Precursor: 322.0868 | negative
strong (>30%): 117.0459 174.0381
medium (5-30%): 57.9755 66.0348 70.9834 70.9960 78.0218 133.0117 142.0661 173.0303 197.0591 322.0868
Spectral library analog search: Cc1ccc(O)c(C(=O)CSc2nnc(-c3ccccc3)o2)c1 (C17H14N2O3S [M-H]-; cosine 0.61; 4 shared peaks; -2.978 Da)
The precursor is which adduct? [M-H]-
Predicted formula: C15H13N7S
Inferred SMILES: c1ccc(-c2csc(CCNc3ccc4nnnn4n3)n2)cc1
Instrument: Orbitrap ID-X, MSn scans merged into one pseudo-MS2
CE: stepped or merged NCE 20/30/40/60
